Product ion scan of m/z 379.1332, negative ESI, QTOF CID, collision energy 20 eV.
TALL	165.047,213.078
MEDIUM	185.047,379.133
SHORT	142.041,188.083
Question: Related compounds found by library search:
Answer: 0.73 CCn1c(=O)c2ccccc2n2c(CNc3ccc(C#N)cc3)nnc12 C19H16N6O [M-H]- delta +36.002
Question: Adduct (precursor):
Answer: [M-H]-
Question: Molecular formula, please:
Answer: C19H17FN6O2
Question: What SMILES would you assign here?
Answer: CCn1c(=O)c2ccccc2n2c(CNc3ccc(C(N)=O)c(F)c3)nnc12
